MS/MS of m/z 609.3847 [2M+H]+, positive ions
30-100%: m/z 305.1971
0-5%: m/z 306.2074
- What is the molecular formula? C16H24N4O2
- Instrument: Bruker timsTOF Pro 2
- Energy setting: 20 eV
- CCS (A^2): 256.6
